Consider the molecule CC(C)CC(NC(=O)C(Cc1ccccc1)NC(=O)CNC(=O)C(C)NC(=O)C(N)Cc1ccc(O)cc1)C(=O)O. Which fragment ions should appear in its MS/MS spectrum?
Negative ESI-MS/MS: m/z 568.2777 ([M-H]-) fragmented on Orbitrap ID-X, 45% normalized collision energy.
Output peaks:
73.0403 8 C2H5N2O-; 109.0404 27 C5H5N2O-; 126.0668 6 C5H8N3O-; 127.0508 8 C5H7N2O2-; 130.0870 73 C6H12NO2-; 142.0620 11 C5H8N3O2-; 144.0775 58 C5H10N3O2-; 179.0821 18 C9H11N2O2-; 183.0882 28 C7H11N4O2-; 186.0555 8 C11H8NO2-; 201.0988 25 C7H13N4O3-; 216.1387 18 C14H18NO-; 233.0923 12 C12H13N2O3-; 250.1188 100 C12H16N3O3-; 277.1548 15 C15H21N2O3-; 307.1402 16 C14H19N4O4-
